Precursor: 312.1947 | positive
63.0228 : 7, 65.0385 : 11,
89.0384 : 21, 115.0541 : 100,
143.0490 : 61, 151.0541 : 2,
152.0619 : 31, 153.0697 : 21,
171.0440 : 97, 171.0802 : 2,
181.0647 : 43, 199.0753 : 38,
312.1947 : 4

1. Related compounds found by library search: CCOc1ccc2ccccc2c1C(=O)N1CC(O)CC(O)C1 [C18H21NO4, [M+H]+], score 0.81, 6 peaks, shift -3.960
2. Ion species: [M+H]+
3. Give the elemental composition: C20H25NO2
4. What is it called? N-cycloheptyl-2-ethoxy-1-naphthamide
5. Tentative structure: C1CCCC(NC(=O)c2c(OCC)ccc3ccccc23)CC1
6. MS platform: Orbitrap ID-X, MSn scans merged into one pseudo-MS2
7. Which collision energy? stepped or merged NCE 20/30/40/60
